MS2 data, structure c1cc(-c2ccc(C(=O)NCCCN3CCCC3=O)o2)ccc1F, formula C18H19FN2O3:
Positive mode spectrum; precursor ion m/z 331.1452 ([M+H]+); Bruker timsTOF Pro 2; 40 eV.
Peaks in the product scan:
70.065 ... 9 "C4H8N+"
98.060 ... 93 "C5H8NO+"
125.108 ... 9 "C7H13N2+"
126.092 ... 100 "C7H12NO+"
133.045 ... 57 "C9H6F+"
169.098 ... 8
189.035 ... 88 "C11H6FO2+"
246.092 ... 4 "C14H13FNO2+"
Ion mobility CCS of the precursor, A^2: 182.3
